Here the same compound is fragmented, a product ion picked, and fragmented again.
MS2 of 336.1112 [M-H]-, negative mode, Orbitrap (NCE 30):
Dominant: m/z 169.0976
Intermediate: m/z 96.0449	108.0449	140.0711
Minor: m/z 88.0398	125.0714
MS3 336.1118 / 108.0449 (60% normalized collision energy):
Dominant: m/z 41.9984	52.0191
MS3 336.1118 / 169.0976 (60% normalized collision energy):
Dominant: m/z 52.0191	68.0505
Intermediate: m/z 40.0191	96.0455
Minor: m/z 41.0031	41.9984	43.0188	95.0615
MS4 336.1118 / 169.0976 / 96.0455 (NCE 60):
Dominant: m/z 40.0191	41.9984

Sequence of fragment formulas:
C16H19ClN3O3-, minus C10H13ClN2O2 gives C6H6NO-
C16H19ClN3O3-, minus C8H6ClNO gives C8H13N2O2-, minus C3H7NO gives C5H6NO-
What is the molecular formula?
C16H20ClN3O3
In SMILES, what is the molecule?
CC1OC2(CCN(C(=O)NCc3ccccc3Cl)CC2)NC1=O
